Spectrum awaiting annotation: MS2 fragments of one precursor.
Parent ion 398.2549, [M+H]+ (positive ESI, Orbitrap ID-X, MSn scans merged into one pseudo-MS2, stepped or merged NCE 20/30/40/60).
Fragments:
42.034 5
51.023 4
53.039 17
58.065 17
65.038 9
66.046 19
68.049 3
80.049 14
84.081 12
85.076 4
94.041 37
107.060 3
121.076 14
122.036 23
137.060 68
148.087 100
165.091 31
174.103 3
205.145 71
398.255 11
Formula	C22H31N5O2
Smiles	C(c1ccc(OCC)c(OC)c1)N1CCc2nc(N3CCN(C)CC3)ncc2C1
Name	1-{6-[(4-ETHOXY-3-METHOXYPHENYL)METHYL]-5H,6H,7H,8H-PYRIDO[4,3-D]PYRIMIDIN-2-YL}-4-METHYLPIPERAZINE
